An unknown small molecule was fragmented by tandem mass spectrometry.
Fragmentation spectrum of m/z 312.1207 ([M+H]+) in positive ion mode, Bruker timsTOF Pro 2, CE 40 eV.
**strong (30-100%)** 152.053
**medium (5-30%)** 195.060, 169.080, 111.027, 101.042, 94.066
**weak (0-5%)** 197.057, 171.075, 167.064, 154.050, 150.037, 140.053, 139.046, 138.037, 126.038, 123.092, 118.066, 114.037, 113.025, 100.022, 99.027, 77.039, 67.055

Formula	C14H21N3OS2
Smiles	Cc1nc(C2CCCN2C(=O)NCC2CCSC2)cs1
